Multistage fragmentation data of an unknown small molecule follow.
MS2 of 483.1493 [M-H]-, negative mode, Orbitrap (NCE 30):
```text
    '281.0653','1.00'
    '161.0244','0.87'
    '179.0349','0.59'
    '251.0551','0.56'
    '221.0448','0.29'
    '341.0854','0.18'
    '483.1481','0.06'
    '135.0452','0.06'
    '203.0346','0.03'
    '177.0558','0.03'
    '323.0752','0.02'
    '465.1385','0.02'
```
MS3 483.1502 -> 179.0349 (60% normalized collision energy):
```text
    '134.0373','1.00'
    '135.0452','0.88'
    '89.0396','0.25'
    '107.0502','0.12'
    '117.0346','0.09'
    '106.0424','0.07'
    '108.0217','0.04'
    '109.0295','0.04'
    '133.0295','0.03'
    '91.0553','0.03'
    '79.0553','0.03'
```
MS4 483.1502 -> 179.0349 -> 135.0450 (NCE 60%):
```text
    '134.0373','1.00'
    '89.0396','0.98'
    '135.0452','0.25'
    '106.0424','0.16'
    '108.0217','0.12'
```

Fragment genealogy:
C22H27O12- -(C13H20O8)-> C9H7O4- -(CO2)-> C8H7O2-
Q: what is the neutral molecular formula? C22H28O12. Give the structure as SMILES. CC(COC1OC(COC(=O)C=Cc2ccc(O)c(O)c2)C(O)C(O)C1O)C1(O)COC(=O)C1.
